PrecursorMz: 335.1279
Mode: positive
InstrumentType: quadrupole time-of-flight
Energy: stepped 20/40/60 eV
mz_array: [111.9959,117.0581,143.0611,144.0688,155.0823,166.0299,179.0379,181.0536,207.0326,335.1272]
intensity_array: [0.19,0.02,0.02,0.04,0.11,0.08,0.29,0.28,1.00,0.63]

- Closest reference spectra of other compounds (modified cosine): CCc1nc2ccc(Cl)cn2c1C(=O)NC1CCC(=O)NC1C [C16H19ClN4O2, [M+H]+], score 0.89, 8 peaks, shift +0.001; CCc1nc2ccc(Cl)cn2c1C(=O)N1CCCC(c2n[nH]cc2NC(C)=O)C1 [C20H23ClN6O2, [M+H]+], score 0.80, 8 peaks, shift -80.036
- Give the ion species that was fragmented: [M+H]+
- Neutral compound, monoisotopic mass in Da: 334.1197
- Molecular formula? C16H19ClN4O2
- Best-matching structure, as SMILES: CCc1nc2ccc(Cl)cn2c1C(=O)NCC1CCCC(=O)N1
